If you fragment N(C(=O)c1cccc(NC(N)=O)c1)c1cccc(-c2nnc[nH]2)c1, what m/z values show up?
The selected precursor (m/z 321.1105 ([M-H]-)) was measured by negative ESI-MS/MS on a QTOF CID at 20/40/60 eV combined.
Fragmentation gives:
{"mass_to_charge": [142.0402,185.0470,236.0842,250.0991,278.1058,304.0845], "intensity": [10,70,3,2,100,70]}
Ion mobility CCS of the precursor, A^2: 181.3
